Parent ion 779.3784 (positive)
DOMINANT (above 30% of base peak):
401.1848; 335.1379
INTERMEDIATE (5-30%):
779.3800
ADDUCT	[2M+Na]+
FORMULA	C23H26N2O3
PRECURSOR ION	C46H52N4NaO6+
FRAGMENTS	335.1379 C20H19N2O3+
SMILES	C(C(=O)N1CCCc2cc(C(C)C)ccc21)N1C(=O)C2C3C=CC(C3)C2C1=O
INSTRUMENT	Bruker timsTOF Pro 2
COLLISION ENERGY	stepped 20/40/60 eV
CCS	278.1
